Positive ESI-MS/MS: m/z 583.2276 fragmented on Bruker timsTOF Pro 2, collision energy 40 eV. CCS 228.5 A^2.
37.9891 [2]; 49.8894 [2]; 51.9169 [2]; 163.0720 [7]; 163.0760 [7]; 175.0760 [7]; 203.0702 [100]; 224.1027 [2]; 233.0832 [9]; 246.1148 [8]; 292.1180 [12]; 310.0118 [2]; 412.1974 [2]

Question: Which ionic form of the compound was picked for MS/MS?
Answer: [2M+H]+
Question: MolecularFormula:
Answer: C15H17NO5
Question: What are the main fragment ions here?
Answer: 292.1180 C15H18NO5+, 246.1148 C14H16NO3+, 203.0702 C12H11O3+, 175.0760 C11H11O2+, 163.0760 C10H11O2+
Question: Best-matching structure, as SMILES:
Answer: C1C(C(=O)NC(C)C(=O)O)C1c1ccc2c(c1)OCCO2
